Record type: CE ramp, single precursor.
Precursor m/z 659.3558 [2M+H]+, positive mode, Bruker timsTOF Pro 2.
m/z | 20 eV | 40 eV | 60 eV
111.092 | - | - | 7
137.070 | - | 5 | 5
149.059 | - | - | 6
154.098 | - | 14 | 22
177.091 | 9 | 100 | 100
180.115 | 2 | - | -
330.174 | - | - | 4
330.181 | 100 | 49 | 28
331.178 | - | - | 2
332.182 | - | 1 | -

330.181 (C18H24N3O3+) dominates at low energy and 177.091 (C11H13O2+) at high energy.
1. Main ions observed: 330.181 C18H24N3O3+; 177.091 C11H13O2+; 154.098 C7H12N3O+
2. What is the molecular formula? C18H23N3O3
3. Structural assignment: Cc1nn(C)c(C)c1C(=O)NC(C)c1ccc2c(c1)OCCCO2
4. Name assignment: N-[1-(3,4-dihydro-2H-1,5-benzodioxepin-7-yl)ethyl]-1,3,5-trimethyl-1H-pyrazole-4-carboxamide
